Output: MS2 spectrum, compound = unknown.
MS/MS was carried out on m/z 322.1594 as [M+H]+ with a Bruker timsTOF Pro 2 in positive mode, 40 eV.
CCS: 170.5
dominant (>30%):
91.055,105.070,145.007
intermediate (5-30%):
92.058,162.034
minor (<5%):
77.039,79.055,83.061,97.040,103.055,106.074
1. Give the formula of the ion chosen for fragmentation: C16H24N3O2S+
2. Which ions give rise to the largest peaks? 145.007 C4H5N2O2S+; 105.070 C8H9+; 103.055 C8H7+; 91.055 C7H7+; 83.061 C4H7N2+; 77.039 C6H5+
3. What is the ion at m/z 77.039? C6H5+
4. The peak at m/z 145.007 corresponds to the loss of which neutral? C12H19N
5. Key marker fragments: 91.055 = benzyl/tropylium; 77.039 = phenyl
6. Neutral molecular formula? C16H23N3O2S
7. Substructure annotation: sulfonamide, benzene ring, pyrazole
8. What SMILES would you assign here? CC(C)C(CNS(=O)(=O)c1cnn(C)c1)Cc1ccccc1
9. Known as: N-(2-benzyl-3-methylbutyl)-1-methyl-1H-pyrazole-4-sulfonamide
